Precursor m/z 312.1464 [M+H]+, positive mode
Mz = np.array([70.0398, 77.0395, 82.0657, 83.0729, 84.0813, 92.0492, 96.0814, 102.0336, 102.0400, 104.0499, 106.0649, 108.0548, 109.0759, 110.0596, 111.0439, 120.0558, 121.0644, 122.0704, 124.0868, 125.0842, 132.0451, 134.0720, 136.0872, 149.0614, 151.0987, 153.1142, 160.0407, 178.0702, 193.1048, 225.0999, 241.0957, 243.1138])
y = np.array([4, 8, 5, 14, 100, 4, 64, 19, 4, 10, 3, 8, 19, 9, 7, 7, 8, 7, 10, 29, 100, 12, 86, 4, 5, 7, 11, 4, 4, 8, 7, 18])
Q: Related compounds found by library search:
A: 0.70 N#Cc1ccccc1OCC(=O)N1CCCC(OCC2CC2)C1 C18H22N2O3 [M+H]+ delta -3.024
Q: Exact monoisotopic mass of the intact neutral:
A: 311.1382
Q: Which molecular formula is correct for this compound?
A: C16H17N5O2
Q: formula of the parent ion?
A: C16H18N5O2+
Q: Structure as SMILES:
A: N#Cc1ccccc1OCC(=O)N1CCCCC1c1nc[nH]n1
Q: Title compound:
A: 2-{2-oxo-2-[2-(1H-1,2,4-triazol-3-yl)piperidin-1-yl]ethoxy}benzonitrile
Q: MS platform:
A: Bruker timsTOF Pro 2
Q: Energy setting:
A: 40 eV
Q: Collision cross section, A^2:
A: 167.8
